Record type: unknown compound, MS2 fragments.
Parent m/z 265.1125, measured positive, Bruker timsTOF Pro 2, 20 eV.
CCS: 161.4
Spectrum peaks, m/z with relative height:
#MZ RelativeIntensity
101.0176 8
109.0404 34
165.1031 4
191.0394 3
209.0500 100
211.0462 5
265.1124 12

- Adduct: [M+H]+
- what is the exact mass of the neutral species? 264.1045
- Dominant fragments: 209.0500 C8H9N4OS+; 165.1031 C9H13N2O+; 109.0404 C5H5N2O+; 101.0176 C3H5N2S+
- Formula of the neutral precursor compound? C12H16N4OS
- Double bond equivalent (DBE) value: 7
- Groups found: amide; pyrazole; thiazole
- What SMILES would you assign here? Cc1cc(C(=O)Nc2nccs2)nn1C(C)(C)C
